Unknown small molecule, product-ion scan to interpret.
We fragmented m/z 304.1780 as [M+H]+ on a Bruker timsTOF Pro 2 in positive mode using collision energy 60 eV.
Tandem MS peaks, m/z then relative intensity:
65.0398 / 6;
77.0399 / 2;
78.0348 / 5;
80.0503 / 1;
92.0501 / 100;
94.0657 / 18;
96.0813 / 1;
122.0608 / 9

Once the [M+H]+ adduct is accounted for, M = 304.1780 - 1.0073 = 303.1707 Da.
formula_candidates=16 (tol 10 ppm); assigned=C15H21N5O2; error=+4.0 ppm; rdbe=8
Top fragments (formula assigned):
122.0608 C7H8NO+, loss of C8H14N4O
94.0657 C6H8N+, loss of C9H14N4O2
92.0501 C6H6N+, loss of C9H16N4O2
78.0348 C5H4N+, loss of C10H18N4O2
65.0398 C5H5+, loss of C10H17N5O2
Annotated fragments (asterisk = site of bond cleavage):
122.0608 *Cc1cccnc1OC
94.0657 *Cc1cccnc1*
92.0501 *Cc1cccnc1*
78.0348 *c1cccnc1*
The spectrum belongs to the C15H21N5O2 compound COc1ncccc1CN1CCCC(O)(Cn2ccnn2)C1.
